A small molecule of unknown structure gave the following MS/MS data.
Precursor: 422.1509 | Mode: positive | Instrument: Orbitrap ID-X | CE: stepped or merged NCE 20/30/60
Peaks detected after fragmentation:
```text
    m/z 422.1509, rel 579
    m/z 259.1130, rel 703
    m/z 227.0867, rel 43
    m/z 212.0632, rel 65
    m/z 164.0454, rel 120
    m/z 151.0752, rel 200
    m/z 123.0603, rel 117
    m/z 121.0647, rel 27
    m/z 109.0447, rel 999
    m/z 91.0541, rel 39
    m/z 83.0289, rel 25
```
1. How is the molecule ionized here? [M+H]+
2. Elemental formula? C23H20FN3O4
3. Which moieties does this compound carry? methoxy; benzene ring; pyridine; pyrimidine; aryl fluoride
4. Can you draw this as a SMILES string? COc1cc(Cn2c(=O)n(Cc3ccc(F)cc3)c(=O)c3ncccc32)cc(OC)c1
